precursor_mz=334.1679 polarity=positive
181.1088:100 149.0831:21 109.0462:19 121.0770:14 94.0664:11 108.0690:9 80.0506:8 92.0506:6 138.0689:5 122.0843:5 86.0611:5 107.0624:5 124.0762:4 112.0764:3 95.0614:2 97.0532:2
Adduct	[M+H]+
Formula	C16H20FN5O2
Fragments	181.1088 C8H13N4O+, 109.0462 C7H6F+, 86.0611 C4H8NO+
Smiles	c1(F)ccccc1CNC(=O)CN1CC(OC)C(c2c[nH]nn2)C1
Instrument	Bruker timsTOF Pro 2
Collision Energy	40 eV
Ccs	183.0
